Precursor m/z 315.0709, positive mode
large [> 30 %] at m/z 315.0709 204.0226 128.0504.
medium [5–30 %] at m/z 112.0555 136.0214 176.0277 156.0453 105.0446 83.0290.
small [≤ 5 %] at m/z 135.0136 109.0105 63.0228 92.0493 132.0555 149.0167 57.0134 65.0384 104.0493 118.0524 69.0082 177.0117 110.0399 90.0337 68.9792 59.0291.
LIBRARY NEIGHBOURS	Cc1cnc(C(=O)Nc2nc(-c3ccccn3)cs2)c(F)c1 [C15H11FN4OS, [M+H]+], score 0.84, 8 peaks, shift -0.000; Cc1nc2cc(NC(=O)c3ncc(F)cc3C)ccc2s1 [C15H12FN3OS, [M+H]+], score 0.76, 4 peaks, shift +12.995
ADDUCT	[M+H]+
NEUTRAL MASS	314.0638
FORMULA	C15H11FN4OS
GROUPS	amide; pyridine; thiazole; aryl fluoride
SMILES	Cc1cc(C(=O)Nc2nc(-c3cccnc3)cs2)ncc1F
INSTRUMENT	Orbitrap ID-X, MSn scans merged into one pseudo-MS2
COLLISION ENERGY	stepped or merged NCE 20/40/45/60
